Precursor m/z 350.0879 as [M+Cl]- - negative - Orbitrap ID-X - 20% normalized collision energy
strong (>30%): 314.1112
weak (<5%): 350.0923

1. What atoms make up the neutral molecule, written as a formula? C17H15F2N3O
2. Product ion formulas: 314.1112 C17H14F2N3O-
3. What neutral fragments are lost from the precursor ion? ClH (hydrogen chloride) to 314.1112
4. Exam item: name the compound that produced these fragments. 2-[3-(difluoromethyl)-5-methyl-1H-pyrazol-1-yl]-N-(1-naphthyl)acetamide
5. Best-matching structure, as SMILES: Cc1cc(C(F)F)nn1CC(=O)Nc1cccc2ccccc12
